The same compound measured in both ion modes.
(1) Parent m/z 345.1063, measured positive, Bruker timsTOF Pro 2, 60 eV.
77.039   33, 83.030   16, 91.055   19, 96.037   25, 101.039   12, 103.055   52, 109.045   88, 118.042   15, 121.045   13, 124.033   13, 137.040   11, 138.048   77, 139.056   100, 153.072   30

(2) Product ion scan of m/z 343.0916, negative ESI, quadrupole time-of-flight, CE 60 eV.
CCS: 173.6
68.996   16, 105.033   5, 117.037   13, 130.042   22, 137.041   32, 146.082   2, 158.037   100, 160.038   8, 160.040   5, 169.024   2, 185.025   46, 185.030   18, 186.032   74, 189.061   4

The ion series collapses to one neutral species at 344.0990 from 345.1063 as [M+H]+, 344.0989 from 343.0916 as [M-H]-.
- Provide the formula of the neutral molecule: C15H15F3N2O4
- Major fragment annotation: from the [M-H]- precursor, 160.040 C9H6NO2-; 158.037 C10H6O2-; 137.041 C8H6FO-; 130.042 C9H6O-; 105.033 C7H5O-
- Putative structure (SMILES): COc1cccc(CCC(=O)Nc2c(OC(F)F)noc2C)c1F
